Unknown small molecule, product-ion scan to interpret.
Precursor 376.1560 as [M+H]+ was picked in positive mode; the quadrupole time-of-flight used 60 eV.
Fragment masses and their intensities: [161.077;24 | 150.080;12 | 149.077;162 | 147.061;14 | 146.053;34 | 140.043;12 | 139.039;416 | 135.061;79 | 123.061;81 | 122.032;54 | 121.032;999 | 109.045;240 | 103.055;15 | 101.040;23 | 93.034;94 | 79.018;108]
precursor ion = C20H23FNO5+
fragments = 149.077 C10H10F+, 146.053 C10H7F+, 139.039 C7H7O3+, 135.061 C9H8F+, 123.061 C8H8F+, 109.045 C7H6F+
formula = C20H22FNO5
smiles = C1COCCC1(C(=O)N(C)Cc1cc(C(=O)O)c(C)o1)c1ccc(F)cc1
